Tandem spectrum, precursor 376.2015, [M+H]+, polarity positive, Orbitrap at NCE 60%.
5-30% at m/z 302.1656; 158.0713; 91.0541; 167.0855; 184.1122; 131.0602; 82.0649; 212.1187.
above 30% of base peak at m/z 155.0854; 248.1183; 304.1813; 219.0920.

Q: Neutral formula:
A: C23H25N3O2
Q: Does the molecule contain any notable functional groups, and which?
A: ester, aniline nitrogen, benzene ring, piperidine, pyrimidine
Q: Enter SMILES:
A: CCOC(=O)c1nc(N2CCC(Cc3ccccc3)CC2)c2ccccc2n1
